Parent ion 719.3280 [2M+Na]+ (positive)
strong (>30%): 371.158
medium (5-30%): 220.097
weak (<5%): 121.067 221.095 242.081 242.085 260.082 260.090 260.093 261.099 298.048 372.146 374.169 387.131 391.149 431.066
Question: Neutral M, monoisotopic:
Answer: 348.1685
Question: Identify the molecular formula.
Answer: C18H24N2O5
Question: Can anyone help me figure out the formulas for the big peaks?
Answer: 371.158 C18H24N2NaO5+, 220.097 C12H14NO3+
Question: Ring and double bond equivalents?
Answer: 8
Question: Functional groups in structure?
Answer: carboxylic acid, amide, methoxy, benzene ring, piperidine
Question: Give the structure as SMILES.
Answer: COc1ccccc1CC(=O)N(C)CC(=O)N1CCC(C(=O)O)CC1
Question: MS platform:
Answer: Bruker timsTOF Pro 2
Question: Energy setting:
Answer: 60 eV
Question: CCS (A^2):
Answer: 245.0
